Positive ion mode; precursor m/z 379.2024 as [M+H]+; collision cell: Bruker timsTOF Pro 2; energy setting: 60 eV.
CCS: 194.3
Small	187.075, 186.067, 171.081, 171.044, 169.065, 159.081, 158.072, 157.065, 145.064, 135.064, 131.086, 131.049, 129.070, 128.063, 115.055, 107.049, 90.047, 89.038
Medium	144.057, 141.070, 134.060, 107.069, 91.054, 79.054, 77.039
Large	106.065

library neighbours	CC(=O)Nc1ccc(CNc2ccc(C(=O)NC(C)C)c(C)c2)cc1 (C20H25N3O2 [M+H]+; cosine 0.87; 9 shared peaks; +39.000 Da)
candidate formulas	C23H26N2O3 (+2.1 ppm), C10H29Cl2FN10 (+3.6 ppm), C21H23FN6 (-4.5 ppm), C16H23FN8O2 (+6.1 ppm), C21H25F3N2O (+8.5 ppm); 62 CHNOPSFCl formulas within 10 ppm
formula	C23H26N2O3
fragments	144.057 C10H8O+; 134.060 C8H8NO+; 106.065 C7H8N+; 91.054 C7H7+; 77.039 C6H5+
smiles	C(=O)(NCc1ccc(C(N)=O)cc1)C1CC12CCOc1ccc(C(C)C)cc12
